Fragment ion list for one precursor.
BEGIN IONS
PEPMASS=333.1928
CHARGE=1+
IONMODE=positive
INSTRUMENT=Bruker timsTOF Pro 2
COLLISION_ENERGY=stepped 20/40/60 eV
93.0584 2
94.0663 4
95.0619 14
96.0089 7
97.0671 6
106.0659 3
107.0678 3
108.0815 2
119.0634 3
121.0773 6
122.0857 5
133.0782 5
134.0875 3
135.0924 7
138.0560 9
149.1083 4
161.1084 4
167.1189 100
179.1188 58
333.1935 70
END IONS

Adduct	[M+H]+
Formula	C17H24N4O3
Smiles	CC(C)c1nocc1C(=O)NCC1CCCOC1c1ccnn1C
